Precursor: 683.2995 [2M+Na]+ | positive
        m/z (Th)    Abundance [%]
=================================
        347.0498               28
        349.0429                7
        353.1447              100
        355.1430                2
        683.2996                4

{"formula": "C16H21F3N2O2", "precursor_ion": "C32H42F6N4NaO4+", "fragments": "353.1447 C16H21F3N2NaO2+", "instrument": "Bruker timsTOF Pro 2", "collision_energy": "20/40/60 eV combined", "ccs": "248.7"}
